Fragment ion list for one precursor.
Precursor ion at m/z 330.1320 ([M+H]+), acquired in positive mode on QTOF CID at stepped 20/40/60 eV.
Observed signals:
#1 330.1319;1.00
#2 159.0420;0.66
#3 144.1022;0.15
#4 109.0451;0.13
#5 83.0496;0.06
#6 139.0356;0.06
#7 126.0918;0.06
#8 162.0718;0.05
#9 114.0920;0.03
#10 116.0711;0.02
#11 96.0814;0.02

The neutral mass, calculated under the [M+H]+ assumption, is 330.1320 - 1.0073 = 329.1247 Da.
Candidates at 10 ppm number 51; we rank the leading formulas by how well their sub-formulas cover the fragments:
C16H18F3NO3 +2.6 ppm, 100%
C10H19F3N5O2P +5.7 ppm, 91%
C9H21FN5O5P -5.2 ppm, 89%
C10H20FN3O8 +3.9 ppm, 85%
Formula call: C16H18F3NO3 | +2.6 ppm | RDBE 7
Here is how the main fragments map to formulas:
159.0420 C8H6F3+, loss of C8H13NO3
144.1022 C7H14NO2+, loss of C9H5F3O
139.0356 C8H5F2+, loss of C8H14FNO3
109.0451 C7H6F+, loss of C9H13F2NO3
83.0496 C5H7O+, loss of C11H12F3NO2
Note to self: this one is O=C(Cc1ccccc1C(F)(F)F)N1CCOCC12CCOC2, C16H18F3NO3.
